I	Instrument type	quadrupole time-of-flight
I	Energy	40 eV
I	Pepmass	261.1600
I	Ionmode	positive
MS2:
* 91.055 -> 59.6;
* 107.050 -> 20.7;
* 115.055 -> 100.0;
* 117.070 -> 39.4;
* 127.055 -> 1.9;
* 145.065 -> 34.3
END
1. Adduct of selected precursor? [M+H]+
2. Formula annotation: C15H20N2O2
3. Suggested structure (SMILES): c1(CNC(C)CC(=O)NC)ccc(OCC#C)cc1
